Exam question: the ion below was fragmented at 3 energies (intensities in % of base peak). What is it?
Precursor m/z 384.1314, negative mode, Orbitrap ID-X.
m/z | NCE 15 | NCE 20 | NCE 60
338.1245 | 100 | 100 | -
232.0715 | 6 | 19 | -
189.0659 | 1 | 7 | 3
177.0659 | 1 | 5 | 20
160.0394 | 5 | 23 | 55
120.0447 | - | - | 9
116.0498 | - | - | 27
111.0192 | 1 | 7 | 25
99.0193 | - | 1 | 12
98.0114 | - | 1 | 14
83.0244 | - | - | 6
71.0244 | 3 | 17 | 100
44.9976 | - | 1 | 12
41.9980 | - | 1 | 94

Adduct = [M+HCOO]-
Fragments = 338.1245 C17H16N5O3-, 41.9980 CNO-
Formula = C17H17N5O3
Smiles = Cn1cccc1-c1noc(CNC(=O)CNC(=O)c2ccccc2)n1
